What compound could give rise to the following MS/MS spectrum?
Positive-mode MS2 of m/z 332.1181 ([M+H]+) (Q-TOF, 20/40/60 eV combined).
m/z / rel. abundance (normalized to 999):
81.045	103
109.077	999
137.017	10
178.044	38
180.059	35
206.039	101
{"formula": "C15H17N5O2S", "smiles": "Cc1nc(-c2cnn(C)c2)sc1C(=O)OCCCn1cccn1"}
